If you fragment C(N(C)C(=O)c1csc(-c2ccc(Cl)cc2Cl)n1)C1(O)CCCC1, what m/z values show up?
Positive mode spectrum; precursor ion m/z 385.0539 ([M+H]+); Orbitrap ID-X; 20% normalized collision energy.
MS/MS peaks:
#1 mz 81.0695 abundance 0.08 ann C6H9+
#2 mz 112.1117 abundance 0.06 ann C7H14N+
#3 mz 273.9490 abundance 0.05
#4 mz 286.9807 abundance 1.00 ann C11H9Cl2N2OS+
#5 mz 367.0427 abundance 0.24 ann C17H17Cl2N2OS+
